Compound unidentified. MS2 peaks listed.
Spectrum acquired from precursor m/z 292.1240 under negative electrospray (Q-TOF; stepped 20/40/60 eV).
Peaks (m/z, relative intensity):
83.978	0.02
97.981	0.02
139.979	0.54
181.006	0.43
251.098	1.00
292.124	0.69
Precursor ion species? [M-H]-. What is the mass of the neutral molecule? 293.1310. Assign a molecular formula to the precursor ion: C13H18N5OS-. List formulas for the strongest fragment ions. 251.098 C11H15N4OS-, 181.006 C5H3N5OS-. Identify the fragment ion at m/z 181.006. C5H3N5OS-. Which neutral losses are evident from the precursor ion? C2H3N (acetonitrile) to 251.098. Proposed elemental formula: C13H19N5OS. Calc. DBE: 7. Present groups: phenol; thioether. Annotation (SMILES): Cc1nn2c(SCC3CCCCCC3)nnc2nc1O. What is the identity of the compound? 3-[(cycloheptylmethyl)sulfanyl]-6-methyl-[1,2,4]triazolo[4,3-b][1,2,4]triazin-7-ol.
